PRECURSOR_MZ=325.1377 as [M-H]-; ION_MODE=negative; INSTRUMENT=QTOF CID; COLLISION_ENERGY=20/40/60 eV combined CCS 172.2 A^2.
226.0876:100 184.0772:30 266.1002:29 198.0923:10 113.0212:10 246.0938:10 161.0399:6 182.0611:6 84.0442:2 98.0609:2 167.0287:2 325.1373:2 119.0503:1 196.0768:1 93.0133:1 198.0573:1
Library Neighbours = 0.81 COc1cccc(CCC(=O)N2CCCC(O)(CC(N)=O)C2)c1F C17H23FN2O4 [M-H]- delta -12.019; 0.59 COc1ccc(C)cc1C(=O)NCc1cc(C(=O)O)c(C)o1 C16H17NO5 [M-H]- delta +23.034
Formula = C16H20F2N2O3
Smiles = NC(=O)CC1(O)CCCN(C(=O)CCc2cccc(F)c2F)C1
Name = 2-{1-[3-(2,3-difluorophenyl)propanoyl]-3-hydroxypiperidin-3-yl}acetamide
